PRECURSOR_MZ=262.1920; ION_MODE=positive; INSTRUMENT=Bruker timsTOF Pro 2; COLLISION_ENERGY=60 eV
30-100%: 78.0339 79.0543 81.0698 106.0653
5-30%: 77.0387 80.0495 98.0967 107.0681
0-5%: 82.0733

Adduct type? [M+H]+. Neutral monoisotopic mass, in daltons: 261.1841. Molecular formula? C15H23N3O. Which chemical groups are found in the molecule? amide, secondary amine, pyridine. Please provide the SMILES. c1ccnc(C(C)NC2CCC(NC(C)=O)CC2)c1.
